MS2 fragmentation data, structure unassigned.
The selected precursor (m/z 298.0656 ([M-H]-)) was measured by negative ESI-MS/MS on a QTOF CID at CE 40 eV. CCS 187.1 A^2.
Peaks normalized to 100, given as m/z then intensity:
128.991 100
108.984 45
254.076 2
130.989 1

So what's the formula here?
C14H15ClFNO3
Structure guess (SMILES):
CC(C(=O)O)C1CCCN1C(=O)c1ccc(Cl)c(F)c1
Substance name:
2-[1-(4-chloro-3-fluorobenzoyl)pyrrolidin-2-yl]propanoic acid
